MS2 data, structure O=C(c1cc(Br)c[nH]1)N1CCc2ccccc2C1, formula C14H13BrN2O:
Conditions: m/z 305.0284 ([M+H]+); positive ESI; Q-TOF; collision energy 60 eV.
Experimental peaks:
picco 91.0545: 28 C7H7+; picco 105.0702: 55 C8H9+; picco 115.0547: 100 C9H7+; picco 116.0497: 24 C8H6N+; picco 117.0702: 24 C9H9+; picco 142.0657: 54 C10H8N+; picco 143.9448: 26 C4H3BrN+; picco 171.9400: 25 C5H3BrNO+
CCS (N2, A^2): 162.5
